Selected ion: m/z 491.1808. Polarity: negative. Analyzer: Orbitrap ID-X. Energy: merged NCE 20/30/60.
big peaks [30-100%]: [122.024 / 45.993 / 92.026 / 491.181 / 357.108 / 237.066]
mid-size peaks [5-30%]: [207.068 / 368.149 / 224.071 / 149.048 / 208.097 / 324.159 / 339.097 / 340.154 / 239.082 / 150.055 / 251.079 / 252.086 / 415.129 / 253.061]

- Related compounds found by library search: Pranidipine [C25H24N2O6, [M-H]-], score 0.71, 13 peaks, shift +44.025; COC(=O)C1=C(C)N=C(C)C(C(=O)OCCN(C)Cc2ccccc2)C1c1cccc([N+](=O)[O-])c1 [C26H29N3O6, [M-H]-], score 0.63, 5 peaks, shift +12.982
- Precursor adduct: [M-H]-
- Which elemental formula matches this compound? C27H28N2O7
- Molecule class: Organoheterocyclic compounds > Pyridines and derivatives > Hydropyridines
- Chemical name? cilnidipine
- Predicted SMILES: COCCOC(=O)C1=C(C)NC(C)=C(C(=O)OCC=Cc2ccccc2)C1c1cccc([N+](=O)[O-])c1
